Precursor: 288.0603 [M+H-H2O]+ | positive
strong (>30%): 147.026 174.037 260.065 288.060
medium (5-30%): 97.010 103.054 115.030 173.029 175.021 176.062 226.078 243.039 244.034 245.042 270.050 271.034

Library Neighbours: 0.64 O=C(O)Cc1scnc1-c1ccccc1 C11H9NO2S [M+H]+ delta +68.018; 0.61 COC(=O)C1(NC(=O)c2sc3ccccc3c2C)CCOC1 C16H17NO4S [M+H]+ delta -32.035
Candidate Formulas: C14H12FN3O2S (+0.5 ppm), C12H14F2NO4P (+2.4 ppm), C11H13F2N3O3S (-3.2 ppm), C9H13ClFN7S (+3.3 ppm); 27 CHNOPSFCl formulas within 5 ppm
Formula: C14H12FN3O2S
Fragments: 271.034 C14H8FN2OS+; 270.050 C14H9FN3S+; 260.065 C13H11FN3S+; 176.062 C9H7FN3+; 175.021 C10H7OS+; 174.037 C10H8NS+; 147.026 C9H7S+; 97.010 C5H5S+
Groups: alcohol, furan, thiophene, pyrimidine, aryl fluoride
Smiles: OC(CNc1ncc(F)cn1)(c1ccoc1)c1cccs1
Instrument: Orbitrap ID-X
Collision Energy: stepped or merged NCE 20/30/60
